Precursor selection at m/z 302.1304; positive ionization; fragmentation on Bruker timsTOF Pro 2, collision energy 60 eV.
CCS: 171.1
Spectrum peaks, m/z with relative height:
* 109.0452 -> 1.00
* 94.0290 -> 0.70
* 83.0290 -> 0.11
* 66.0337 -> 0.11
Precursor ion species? [M+H]+. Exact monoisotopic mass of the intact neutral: 301.1227. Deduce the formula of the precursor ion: C16H17FN3O2+. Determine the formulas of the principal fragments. 109.0452 C7H6F+, 94.0290 C5H4NO+, 66.0337 C4H4N+. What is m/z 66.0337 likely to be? C4H4N+. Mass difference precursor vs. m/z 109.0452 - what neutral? C9H11N3O2. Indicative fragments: 109.0452 = fluorobenzyl. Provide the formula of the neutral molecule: C16H16FN3O2. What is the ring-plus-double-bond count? 10. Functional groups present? amide; lactam; benzene ring; aryl fluoride. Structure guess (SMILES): C1(=O)C(NC(=O)c2ccc[nH]2)CCN1Cc1ccc(F)cc1.
